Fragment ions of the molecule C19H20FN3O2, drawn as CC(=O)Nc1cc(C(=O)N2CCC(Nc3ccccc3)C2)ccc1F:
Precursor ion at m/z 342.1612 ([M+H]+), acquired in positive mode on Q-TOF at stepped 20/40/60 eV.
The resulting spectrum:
mz_values: [83.0300, 90.0346, 110.0407, 138.0355, 139.0270, 152.0512, 160.0419, 180.0465, 249.1040, 342.1621]
intensity_values: [3, 6, 36, 16, 3, 6, 2, 100, 3, 29]
label: [null, null, "C6H5FN+", "C7H5FNO+", null, "C8H7FNO+", null, "C9H7FNO2+", "C13H14FN2O2+", "C19H21FN3O2+"]
CCS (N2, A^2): 180.2
